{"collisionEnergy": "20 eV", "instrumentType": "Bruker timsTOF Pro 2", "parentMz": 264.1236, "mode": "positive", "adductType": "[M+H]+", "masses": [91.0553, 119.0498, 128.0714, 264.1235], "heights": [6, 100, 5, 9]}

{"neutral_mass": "263.1158", "formula": "C14H17NO4", "fragments": "128.0714 C6H10NO2+; 119.0498 C8H7O+; 91.0553 C7H7+", "smiles": "Cc1cccc(C(=O)N2CCOC(CC(=O)O)C2)c1"}
